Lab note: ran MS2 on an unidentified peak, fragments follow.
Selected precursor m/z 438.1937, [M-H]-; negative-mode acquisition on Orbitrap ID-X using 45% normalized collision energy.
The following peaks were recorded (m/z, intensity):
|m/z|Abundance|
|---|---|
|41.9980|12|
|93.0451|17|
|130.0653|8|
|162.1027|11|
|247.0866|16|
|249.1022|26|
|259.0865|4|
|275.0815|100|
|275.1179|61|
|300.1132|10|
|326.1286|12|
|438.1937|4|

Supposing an [M-H]- ion, M works out to 438.1937 + 1.0073 = 439.2010 Da.
A 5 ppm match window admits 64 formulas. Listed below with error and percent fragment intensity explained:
C17H27FN9O2P +0.1 ppm, 100%
C18H27ClFN9O -0.3 ppm, 100%
C26H25N5O2 +0.3 ppm, 100%
C19H30F4N3O2P -0.5 ppm, 100%
Candidate C26H25N5O2 preferred (+0.3 ppm, RDBE 17); candidates such as C17H27FN9O2P achieve the same coverage only with more heteroatom kinds.
Which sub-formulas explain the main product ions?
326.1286 C21H16N3O-, loss of C5H8N2O
275.0815 C17H11N2O2-, loss of C9H13N3
249.1022 C16H13N2O-, loss of C10H11N3O
247.0866 C16H11N2O-, loss of C10H13N3O
162.1027 C9H12N3-, loss of C17H12N2O2
93.0451 C5H5N2-, loss of C21H19N3O2
41.9980 CNO-, loss of C25H24N4O; cyanate
Substructure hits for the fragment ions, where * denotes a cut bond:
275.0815 *C(=O)c1[nH]c2ccccc2c1NC(=O)c1cccc(C)c1
249.1022 *c1[nH]c2ccccc2c1NC(=O)c1cccc(C)c1
247.0866 *c1[nH]c2ccccc2c1NC(=O)c1cccc(C)c1
162.1027 *N1CCN(c2ccccn2)CC1
We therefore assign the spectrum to Cc1cccc(C(=O)Nc2c(C(=O)N3CCN(c4ccccn4)CC3)[nH]c3ccccc23)c1, a compound of formula C26H25N5O2.
